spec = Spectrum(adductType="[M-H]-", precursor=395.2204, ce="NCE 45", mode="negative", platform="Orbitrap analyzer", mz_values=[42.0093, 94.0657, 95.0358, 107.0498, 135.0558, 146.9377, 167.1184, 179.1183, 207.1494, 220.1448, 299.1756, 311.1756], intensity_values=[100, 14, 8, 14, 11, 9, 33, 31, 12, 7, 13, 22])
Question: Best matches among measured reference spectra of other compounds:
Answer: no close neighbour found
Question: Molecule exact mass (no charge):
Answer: 396.2274
Question: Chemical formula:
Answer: C21H28N6O2
Question: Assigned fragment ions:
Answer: 311.1756 C19H23N2O2-, 179.1183 C10H15N2O-, 167.1184 C9H15N2O-
Question: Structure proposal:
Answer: O=C(NC1CCN(C(=O)CCc2ccccc2)CC1)C1CCc2nnnn2CC1
Question: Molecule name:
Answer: N-[1-(3-phenylpropanoyl)piperidin-4-yl]-5H,6H,7H,8H,9H-[1,2,3,4]tetrazolo[1,5-a]azepine-7-carboxamide
